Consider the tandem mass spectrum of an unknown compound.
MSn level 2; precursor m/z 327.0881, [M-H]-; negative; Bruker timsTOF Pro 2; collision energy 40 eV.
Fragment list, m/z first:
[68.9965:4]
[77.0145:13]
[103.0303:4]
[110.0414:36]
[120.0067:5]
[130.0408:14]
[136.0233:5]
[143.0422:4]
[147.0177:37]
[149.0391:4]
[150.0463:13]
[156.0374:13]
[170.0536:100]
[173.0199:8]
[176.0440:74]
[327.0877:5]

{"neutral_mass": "328.0947", "formula": "C14H12F4N4O", "rdbe": "9", "smiles": "CN(CC(=O)Nc1cccc(F)c1)c1nccc(C(F)(F)F)n1"}
